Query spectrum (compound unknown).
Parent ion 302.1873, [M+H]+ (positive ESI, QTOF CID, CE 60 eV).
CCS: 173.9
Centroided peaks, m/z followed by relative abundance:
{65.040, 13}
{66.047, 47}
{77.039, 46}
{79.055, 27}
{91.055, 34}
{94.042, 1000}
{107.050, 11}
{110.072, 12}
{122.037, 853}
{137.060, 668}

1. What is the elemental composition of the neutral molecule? C17H23N3O2
2. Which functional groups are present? phenol, methoxy, aniline nitrogen, benzene ring, pyrazole
3. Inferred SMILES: COc1ccc(CNc2cnn(C3CCCC3)c2C)cc1O
